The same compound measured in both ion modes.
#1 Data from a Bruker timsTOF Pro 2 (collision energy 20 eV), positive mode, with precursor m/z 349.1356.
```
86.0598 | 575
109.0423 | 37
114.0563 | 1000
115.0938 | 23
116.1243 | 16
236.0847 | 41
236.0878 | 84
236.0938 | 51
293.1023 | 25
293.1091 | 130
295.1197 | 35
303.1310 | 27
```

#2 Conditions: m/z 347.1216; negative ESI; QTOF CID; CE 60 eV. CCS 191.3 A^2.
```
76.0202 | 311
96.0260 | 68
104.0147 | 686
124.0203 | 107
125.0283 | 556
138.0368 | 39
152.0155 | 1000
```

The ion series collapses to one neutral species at 348.1283 from 349.1356 as [M+H]+; 348.1289 from 347.1216 as [M-H]-.
Question: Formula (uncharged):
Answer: C18H18F2N2O3
Question: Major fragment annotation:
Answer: from the [M+H]+ precursor, 295.1197 C18H17NO3+, 293.1091 C15H15F2N2O2+, 236.0878 C13H12F2NO+, 114.0563 C5H8NO2+, 86.0598 C4H8NO+
Question: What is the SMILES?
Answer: CCC(=O)NCC(=O)Nc1ccc(OCc2cccc(F)c2)c(F)c1
